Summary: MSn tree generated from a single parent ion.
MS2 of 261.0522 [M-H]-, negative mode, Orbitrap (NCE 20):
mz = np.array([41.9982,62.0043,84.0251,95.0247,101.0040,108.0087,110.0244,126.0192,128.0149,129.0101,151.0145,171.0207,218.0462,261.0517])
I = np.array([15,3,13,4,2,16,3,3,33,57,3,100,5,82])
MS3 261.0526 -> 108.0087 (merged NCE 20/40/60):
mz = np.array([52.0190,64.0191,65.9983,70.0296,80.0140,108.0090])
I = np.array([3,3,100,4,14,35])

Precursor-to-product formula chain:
C9H10FN2O6- -(C4H8FNO4)-> C5H2NO2-
{"formula": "C9H11FN2O6", "class": "Pyrimidine nucleosides", "name": "5-Fluorouridine", "smiles": "O=c1[nH]c(=O)n(C2OC(CO)C(O)C2O)cc1F"}
